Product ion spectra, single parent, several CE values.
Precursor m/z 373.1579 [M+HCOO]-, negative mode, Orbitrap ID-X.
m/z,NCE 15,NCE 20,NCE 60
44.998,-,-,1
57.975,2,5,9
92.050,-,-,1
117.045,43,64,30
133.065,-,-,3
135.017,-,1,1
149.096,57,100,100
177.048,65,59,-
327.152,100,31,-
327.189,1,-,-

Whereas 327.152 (C19H23N2OS-) is the most intense fragment under gentle conditions, 149.096 (C10H13O-) prevails under harsh ones.
Question: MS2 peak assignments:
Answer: 327.152 C19H23N2OS-; 177.048 C9H9N2S-; 149.096 C10H13O-
Question: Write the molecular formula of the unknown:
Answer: C19H24N2OS
Question: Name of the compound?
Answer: 1-[2-(4-tert-butylphenoxy)ethyl]-3-phenylthiourea
Question: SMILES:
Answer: CC(C)(C)c1ccc(OCCNC(=S)Nc2ccccc2)cc1
